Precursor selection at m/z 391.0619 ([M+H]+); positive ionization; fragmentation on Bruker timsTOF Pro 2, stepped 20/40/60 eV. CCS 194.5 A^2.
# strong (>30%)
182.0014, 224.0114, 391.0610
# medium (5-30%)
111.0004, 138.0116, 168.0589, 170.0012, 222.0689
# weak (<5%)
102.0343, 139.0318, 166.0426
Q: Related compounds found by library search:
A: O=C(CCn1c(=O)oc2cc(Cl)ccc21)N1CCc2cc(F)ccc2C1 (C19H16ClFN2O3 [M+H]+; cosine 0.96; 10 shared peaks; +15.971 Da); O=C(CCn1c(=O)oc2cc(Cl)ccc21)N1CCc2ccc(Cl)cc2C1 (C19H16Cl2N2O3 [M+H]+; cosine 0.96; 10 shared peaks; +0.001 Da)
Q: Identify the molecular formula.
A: C19H16Cl2N2O3
Q: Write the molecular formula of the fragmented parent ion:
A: C19H17Cl2N2O3+
Q: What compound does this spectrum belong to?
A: 6-chloro-3-[3-(6-chloro-1,2,3,4-tetrahydroisoquinolin-2-yl)-3-oxopropyl]-2,3-dihydro-1,3-benzoxazol-2-one
Q: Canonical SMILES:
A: O=C(CCn1c(=O)oc2cc(Cl)ccc21)N1CCc2cc(Cl)ccc2C1
